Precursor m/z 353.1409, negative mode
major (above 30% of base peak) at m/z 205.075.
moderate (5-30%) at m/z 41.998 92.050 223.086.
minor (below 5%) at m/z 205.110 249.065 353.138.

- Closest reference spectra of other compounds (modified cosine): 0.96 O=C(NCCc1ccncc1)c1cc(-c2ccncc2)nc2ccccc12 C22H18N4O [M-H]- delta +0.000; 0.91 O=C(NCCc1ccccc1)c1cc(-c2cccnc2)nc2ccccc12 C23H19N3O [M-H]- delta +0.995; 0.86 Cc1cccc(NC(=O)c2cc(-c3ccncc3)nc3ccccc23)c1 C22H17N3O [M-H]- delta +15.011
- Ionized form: [M-H]-
- Mass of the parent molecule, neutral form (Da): 354.1481
- Possible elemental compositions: C22H18N4O (+0.3 ppm), C15H28Cl2N2O3 (+1.4 ppm), C11H20F6N4O2 (-2.5 ppm); 37 CHNOPSFCl formulas within 5 ppm
- Proposed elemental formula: C22H18N4O
- Any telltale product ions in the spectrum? 41.998 = cyanate
- In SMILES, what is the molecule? O=C(NCCc1ccncc1)c1cc(-c2ccccn2)nc2ccccc12
- What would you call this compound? 2-(pyridin-2-yl)-N-[2-(pyridin-4-yl)ethyl]quinoline-4-carboxamide
- MS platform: Orbitrap ID-X
- Energy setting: NCE 30%
